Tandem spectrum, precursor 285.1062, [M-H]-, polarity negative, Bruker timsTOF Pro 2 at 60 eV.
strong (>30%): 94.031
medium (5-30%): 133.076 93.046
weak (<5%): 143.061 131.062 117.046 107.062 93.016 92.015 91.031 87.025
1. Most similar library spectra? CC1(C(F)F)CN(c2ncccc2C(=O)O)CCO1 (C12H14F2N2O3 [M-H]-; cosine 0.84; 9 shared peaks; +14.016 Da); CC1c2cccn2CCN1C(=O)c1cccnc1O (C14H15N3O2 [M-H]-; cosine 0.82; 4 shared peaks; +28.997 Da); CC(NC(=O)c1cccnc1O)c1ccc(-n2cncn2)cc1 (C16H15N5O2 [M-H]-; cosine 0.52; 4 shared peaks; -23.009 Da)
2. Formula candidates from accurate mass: C13H16F2N2O3 (+2.0 ppm), C8H20ClFN6S (-2.8 ppm), C7H19ClN6O4 (-7.5 ppm); 30 CHNOPSFCl formulas within 10 ppm
3. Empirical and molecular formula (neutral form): C13H16F2N2O3
4. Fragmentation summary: 133.076 C8H9N2-, 117.046 C7H5N2-, 93.046 C5H5N2-, 91.031 C5H3N2-, 87.025 C4H4FO-
5. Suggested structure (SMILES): CC1CN(c2ncccc2C(=O)O)CC(C)(C(F)F)O1
